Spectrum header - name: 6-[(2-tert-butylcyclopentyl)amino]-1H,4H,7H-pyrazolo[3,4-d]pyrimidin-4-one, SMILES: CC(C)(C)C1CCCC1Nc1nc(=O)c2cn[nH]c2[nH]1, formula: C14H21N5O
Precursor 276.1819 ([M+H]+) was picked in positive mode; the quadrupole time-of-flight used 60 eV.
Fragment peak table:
{[135.031, 100] <C5H3N4O+>|[79.030, 10]|[110.035, 6]|[152.057, 3] <C5H6N5O+>}
